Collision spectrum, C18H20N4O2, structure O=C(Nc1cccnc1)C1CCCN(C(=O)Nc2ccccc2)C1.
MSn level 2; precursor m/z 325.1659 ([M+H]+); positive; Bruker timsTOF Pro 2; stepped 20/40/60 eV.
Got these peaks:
above 30% of base peak: 84.0816 [C5H10N+],112.0762 [C6H10NO+],232.1087 [C12H14N3O2+]
5-30%: 78.0347 [C5H4N+],94.0658 [C6H8N+],95.0612 [C5H7N2+],121.0402 [C6H5N2O+],204.1140 [C11H14N3O+],206.1299 [C11H16N3O+],231.1134 [C13H15N2O2+],325.1670 [C18H21N4O2+]
below 5%: 107.0608 [C6H7N2+],110.0603 [C6H8NO+],120.0450 [C7H6NO+],138.0558 [C7H8NO2+]
